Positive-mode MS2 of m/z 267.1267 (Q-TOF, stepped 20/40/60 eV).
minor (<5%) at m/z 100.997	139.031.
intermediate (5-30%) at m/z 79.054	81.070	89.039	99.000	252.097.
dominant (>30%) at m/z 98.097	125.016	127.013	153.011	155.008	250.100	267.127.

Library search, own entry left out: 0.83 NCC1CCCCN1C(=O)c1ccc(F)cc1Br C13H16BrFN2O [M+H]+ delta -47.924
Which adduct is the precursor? [M+H]+
Neutral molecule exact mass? 266.1186
Which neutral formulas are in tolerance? C11H22O5S (+2.4 ppm), C14H19ClN2O (+3.1 ppm), C13H19N2O2P (+3.8 ppm); 18 CHNOPSFCl formulas within 10 ppm
Predicted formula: C14H19ClN2O
Write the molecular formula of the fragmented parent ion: C14H20ClN2O+
Losses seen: H3N (ammonia) to 250.100
Which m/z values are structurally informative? 125.016 = chlorobenzyl
Determine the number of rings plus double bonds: 6
Compound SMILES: Cc1cc(C(=O)N2CCCCC2CN)ccc1Cl
